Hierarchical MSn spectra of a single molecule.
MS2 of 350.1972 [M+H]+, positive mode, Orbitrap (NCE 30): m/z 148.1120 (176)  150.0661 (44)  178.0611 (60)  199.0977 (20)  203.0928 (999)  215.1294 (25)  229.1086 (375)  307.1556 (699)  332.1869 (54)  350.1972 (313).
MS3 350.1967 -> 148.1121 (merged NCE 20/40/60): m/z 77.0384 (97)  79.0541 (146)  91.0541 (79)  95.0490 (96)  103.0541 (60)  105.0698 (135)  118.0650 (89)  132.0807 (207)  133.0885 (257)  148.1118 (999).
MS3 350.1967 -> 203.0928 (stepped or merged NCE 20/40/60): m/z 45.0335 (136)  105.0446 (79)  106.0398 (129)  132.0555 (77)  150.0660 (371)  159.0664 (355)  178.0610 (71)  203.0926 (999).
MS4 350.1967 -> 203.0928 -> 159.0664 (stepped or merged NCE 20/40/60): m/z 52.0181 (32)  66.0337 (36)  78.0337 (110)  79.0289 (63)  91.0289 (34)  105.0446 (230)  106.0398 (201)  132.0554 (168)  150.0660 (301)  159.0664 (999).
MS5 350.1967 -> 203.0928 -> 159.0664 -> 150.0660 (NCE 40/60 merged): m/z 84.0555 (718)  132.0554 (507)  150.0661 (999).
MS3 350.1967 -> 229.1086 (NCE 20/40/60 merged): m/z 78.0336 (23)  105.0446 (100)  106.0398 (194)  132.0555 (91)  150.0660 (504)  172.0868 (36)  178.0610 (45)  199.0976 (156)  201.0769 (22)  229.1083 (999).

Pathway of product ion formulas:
C20H24N5O+ -(C10H10N4O)-> C10H14N+
C20H24N5O+ -(C10H13N)-> C10H11N4O+ -(C2H4O)-> C8H7N4+
C20H24N5O+ -(C8H11N)-> C12H13N4O+
Formula: C20H23N5O
Name: 1-(2,5-DIMETHYLPHENYL)-4-{7-METHYLPYRAZOLO[1,5-A]PYRIMIDINE-5-CARBONYL}PIPERAZINE
Smiles: Cc1ccc(C)c(N2CCN(C(=O)c3cc(C)n4nccc4n3)CC2)c1
